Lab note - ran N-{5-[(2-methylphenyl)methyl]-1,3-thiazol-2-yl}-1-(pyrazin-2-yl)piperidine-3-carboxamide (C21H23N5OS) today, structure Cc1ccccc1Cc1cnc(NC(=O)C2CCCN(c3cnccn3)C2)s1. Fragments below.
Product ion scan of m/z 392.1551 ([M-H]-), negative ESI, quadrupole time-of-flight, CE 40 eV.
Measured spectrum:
mz_array = { 94.0410, 97.9946, 120.0576, 176.0538, 202.0567, 203.0653, 230.1053, 365.1441, 392.1564 };
intensity_array = { 5.4, 42.5, 33.3, 19.8, 7.3, 64.7, 100.0, 2.2, 32.2 };
CCS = 207.7
